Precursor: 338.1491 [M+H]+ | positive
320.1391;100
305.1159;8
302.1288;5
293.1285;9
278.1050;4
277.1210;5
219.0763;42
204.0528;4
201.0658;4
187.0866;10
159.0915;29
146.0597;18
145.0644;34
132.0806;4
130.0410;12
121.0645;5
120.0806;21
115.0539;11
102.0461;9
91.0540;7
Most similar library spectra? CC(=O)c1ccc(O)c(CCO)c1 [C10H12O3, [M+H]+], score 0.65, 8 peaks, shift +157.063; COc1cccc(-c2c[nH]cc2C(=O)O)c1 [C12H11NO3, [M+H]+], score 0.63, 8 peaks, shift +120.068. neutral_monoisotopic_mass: 337.1426. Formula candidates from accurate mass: C16H23ClF3NO (-0.6 ppm), C19H19N3O3 (-2.4 ppm), C19H22ClF2N (+2.8 ppm); 25 CHNOPSFCl formulas within 5 ppm. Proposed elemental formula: C19H19N3O3. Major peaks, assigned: 320.1391 C19H18N3O2+, 305.1159 C18H15N3O2+, 302.1288 C19H16N3O+, 159.0915 C10H11N2+, 146.0597 C9H8NO+, 120.0806 C8H10N+, 102.0461 C8H6+, 91.0540 C7H7+. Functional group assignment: amide, alcohol, methoxy, benzene ring, pyrazole. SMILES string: COc1cccc(-c2cc(C(=O)Nc3cc(CO)ccc3C)[nH]n2)c1. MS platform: Orbitrap ID-X, MSn scans merged into one pseudo-MS2. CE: stepped or merged NCE 15/20/40/60.
